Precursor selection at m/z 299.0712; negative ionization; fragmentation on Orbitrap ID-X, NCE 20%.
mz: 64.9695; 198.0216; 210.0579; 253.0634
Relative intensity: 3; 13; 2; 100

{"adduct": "[M+HCOO]-", "formula": "C11H14N2O3S", "smiles": "Cc1ccc(S(=O)(=O)NC2CC2)cc1C(N)=O"}
